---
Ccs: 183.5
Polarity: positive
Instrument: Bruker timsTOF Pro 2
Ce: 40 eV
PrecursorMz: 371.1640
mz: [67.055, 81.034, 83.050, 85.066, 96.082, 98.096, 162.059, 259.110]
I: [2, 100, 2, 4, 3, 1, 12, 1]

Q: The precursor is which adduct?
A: [M+H]+
Q: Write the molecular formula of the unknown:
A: C17H26N2O5S
Q: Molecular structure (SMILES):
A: O=C(C1CCOCC1)N1CCCC(CS(=O)(=O)NCc2ccco2)C1
